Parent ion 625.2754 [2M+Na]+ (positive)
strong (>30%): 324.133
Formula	C16H19N3O3
Rdbe	9
Instrument	Bruker timsTOF Pro 2
Collision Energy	stepped 20/40/60 eV
Ccs	257.1
